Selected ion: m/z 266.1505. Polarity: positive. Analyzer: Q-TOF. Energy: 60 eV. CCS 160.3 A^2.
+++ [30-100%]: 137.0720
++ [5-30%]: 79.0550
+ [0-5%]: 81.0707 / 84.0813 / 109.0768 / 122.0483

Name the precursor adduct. [M+H]+. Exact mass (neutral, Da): 265.1426. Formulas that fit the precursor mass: C10H20FN3O4 (-2.1 ppm), C13H19N3O3 (+2.2 ppm), C11H21F2N3S (+3.0 ppm), C11H16FN7 (-7.2 ppm); 10 CHNOPSFCl formulas within 10 ppm. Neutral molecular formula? C13H19N3O3. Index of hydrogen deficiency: 6. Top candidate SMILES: Cc1c(C(=O)N2CCC(C)(C(=O)O)C2)c(C)nn1C.
